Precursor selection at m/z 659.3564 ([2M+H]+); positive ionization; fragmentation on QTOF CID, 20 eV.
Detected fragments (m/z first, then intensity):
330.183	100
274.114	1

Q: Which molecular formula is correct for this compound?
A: C18H23N3O3
Q: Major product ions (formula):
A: 330.183 C18H24N3O3+
